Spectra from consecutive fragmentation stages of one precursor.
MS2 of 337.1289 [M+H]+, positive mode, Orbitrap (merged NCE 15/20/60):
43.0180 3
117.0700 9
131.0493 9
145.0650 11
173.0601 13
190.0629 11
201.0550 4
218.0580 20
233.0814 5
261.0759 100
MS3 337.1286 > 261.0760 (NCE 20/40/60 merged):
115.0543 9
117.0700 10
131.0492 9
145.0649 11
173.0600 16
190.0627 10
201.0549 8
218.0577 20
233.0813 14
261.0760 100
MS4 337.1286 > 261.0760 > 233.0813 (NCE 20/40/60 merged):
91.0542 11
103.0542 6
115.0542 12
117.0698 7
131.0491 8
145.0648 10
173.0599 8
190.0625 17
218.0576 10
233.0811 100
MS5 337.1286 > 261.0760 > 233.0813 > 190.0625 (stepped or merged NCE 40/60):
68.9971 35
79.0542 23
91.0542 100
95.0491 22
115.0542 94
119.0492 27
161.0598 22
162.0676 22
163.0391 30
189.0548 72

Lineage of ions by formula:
C17H21O7+ -(C3H8O2)-> C14H13O5+ -(CO)-> C13H13O4+ -(C2H3O)-> C11H10O3+
What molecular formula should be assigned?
C17H20O7
Structure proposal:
COCCOCCc1c(C)c2cc(OC)c(O)c(C=O)c2oc1=O
